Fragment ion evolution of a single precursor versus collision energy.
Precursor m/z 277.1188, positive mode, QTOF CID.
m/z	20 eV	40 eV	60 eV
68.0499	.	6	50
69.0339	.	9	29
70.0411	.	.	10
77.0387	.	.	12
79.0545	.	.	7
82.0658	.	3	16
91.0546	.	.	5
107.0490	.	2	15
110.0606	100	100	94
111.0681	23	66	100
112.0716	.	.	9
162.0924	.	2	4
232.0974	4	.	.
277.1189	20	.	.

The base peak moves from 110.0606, C6H8NO+, at the lowest energy to 111.0681, C6H9NO+, at the highest.
1. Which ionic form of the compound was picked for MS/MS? [M+H]+
2. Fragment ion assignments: 111.0681 C6H9NO+; 110.0606 C6H8NO+; 107.0490 C7H7O+; 82.0658 C5H8N+; 77.0387 C6H5+; 68.0499 C4H6N+
3. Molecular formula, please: C14H16N2O4
4. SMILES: Cc1nc(COc2ccc(OCC(N)=O)cc2)oc1C
